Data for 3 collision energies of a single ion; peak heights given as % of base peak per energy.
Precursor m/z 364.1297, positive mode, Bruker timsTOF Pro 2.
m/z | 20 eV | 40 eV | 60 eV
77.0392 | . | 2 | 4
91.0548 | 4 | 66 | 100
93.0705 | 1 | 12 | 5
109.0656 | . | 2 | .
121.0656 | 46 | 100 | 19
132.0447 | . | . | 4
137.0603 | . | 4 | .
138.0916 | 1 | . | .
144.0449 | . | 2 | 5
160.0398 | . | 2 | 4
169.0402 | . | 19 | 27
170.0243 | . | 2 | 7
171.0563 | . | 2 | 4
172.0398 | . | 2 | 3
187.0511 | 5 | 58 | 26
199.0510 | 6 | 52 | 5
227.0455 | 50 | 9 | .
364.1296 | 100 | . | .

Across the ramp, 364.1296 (C20H18N3O4+) is the base peak at the low end and 91.0548 (C7H7+) at the high end.
{"adduct": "[M+H]+", "formula": "C20H17N3O4", "smiles": "COc1ccccc1CNC(=O)Cn1cnc2c(oc3ccccc32)c1=O"}
